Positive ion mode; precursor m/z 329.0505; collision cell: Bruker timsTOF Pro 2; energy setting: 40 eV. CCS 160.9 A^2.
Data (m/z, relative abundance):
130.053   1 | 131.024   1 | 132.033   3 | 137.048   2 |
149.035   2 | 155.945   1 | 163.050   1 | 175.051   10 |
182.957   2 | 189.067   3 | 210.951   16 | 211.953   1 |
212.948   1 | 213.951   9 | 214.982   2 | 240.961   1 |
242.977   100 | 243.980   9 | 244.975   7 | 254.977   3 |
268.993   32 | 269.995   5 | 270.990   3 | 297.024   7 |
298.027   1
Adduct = [M+H]+
Formula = C13H17BrN2O3
Name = methyl 3-bromo-2-(4-methoxypiperidin-1-yl)pyridine-4-carboxylate
Smiles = COC(=O)c1ccnc(N2CCC(OC)CC2)c1Br
